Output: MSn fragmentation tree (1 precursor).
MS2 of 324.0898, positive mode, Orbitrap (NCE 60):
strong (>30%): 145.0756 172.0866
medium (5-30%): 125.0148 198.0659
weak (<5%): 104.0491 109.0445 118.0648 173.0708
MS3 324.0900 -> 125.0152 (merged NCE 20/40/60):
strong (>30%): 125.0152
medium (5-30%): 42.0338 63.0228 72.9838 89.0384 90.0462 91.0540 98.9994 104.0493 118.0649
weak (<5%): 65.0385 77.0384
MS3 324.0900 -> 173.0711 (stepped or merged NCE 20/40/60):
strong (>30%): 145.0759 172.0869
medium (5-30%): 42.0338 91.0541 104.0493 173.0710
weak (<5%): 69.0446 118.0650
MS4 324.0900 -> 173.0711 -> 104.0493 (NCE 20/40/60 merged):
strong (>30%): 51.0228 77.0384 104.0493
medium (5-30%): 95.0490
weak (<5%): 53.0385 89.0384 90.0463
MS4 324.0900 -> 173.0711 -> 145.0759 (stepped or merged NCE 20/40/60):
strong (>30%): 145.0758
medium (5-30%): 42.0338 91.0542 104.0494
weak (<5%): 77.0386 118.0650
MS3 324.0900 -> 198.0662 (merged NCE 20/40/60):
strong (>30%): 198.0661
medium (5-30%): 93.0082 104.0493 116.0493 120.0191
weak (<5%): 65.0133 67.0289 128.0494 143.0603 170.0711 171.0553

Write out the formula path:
C18H15ClN3O+ -(C11H9N3O)-> C7H6Cl+
C18H15ClN3O+ -(C7H7Cl)-> C11H8N3O+
Adduct	[M+H]+
Formula	C18H14ClN3O
Smiles	O=C(Cc1ccc(Cl)cc1)Nc1cnc(-c2ccccc2)nc1
